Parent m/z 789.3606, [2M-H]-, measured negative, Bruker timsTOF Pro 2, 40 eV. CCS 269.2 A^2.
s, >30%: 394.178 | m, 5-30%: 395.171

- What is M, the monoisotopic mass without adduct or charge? 395.1845
- Molecular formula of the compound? C22H25N3O4
- Which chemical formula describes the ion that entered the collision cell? C44H49N6O8-
- Label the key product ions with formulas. 394.178 C22H24N3O4-
